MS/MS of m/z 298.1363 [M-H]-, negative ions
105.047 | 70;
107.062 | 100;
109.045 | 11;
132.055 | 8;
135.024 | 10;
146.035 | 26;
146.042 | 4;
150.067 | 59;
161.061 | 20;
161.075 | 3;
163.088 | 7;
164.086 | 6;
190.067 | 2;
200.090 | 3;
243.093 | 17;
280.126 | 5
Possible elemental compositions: C17H18FN3O (+0.6 ppm), C14H19F2N3O2 (-3.2 ppm), C9H25N5O2S2 (-4.6 ppm); 26 CHNOPSFCl formulas within 10 ppm. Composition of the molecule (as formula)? C17H18FN3O. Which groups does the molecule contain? amide; benzene ring; pyrazole; aryl fluoride. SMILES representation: O=C(NC1(Cc2ccc(F)cc2)CC1)c1n[nH]c2c1CCC2. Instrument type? Bruker timsTOF Pro 2. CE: 40 eV. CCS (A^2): 176.8.
